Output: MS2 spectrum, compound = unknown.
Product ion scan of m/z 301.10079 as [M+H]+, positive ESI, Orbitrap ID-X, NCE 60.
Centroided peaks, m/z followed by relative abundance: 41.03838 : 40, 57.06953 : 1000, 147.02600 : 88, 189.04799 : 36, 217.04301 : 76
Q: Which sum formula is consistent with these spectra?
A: C16H16N2O2S
Q: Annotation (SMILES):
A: CC(C)(C)C(=O)Nc1nc(-c2cc3ccccc3o2)cs1
